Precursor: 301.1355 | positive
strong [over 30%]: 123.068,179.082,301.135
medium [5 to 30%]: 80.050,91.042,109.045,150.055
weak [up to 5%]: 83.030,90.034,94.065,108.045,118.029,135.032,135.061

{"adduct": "[M+H]+", "neutral_mass": "300.1274", "formula": "C17H17FN2O2", "fragments": "179.082 C9H11N2O2+; 150.055 C8H8NO2+; 123.068 C7H9NO+", "groups": "amide, methoxy, benzene ring, pyridine, aryl fluoride", "smiles": "COc1ccc(CC(=O)N2CCC2c2ccccc2F)nc1", "instrument": "Bruker timsTOF Pro 2", "collision_energy": "stepped 20/40/60 eV", "ccs": "169.9"}
